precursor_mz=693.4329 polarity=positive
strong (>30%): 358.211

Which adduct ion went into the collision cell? [2M+Na]+. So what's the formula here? C18H29N3O3. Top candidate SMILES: COCC(=O)N1CCN(C(=O)NC2CC3CC2C2CCCC32)CC1. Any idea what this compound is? 4-(2-methoxyacetyl)-N-{tricyclo[5.2.1.0,2,6]decan-8-yl}piperazine-1-carboxamide. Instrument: Bruker timsTOF Pro 2. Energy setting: stepped 20/40/60 eV. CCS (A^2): 258.7.
